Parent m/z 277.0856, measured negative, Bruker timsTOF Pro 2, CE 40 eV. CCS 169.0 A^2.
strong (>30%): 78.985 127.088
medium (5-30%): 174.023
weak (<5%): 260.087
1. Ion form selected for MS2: [M-H]-
2. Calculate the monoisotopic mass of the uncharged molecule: 278.0936
3. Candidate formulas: C10H18N2O5S (-2.8 ppm), C19H12F2 (+7.8 ppm), C9H10F4N6 (+9.2 ppm); 35 CHNOPSFCl formulas within 10 ppm
4. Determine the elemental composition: C10H18N2O5S
5. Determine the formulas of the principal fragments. 174.023 C6H8NO3S-; 127.088 C6H11N2O-; 78.985 CH3O2S-
6. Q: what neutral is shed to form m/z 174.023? C4H9NO2
7. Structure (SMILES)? CN(CCC(=O)O)C(=O)C1CCCN1S(C)(=O)=O
8. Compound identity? 3-[1-(1-methanesulfonylpyrrolidin-2-yl)-N-methylformamido]propanoic acid
